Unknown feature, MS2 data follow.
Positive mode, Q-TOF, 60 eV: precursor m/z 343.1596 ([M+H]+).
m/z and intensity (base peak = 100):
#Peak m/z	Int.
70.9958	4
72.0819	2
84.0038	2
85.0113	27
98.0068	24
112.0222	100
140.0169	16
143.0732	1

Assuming [M+H]+, what neutral mass results? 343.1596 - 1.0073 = 342.1523 Da.
Elemental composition C18H22N4OS (+2.6 ppm, RDBE 10), picked from 54 formulas within 10 ppm.
Taking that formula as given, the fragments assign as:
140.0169 C6H6NOS+, loss of C12H17N3
112.0222 C5H6NS+, loss of C13H17N3O
98.0068 C4H4NS+, loss of C14H19N3O
Confirmed: s1cnc(CCC(=O)Nc2ccc3ccn(CCN(C)C)c3c2)c1 (C18H22N4OS).
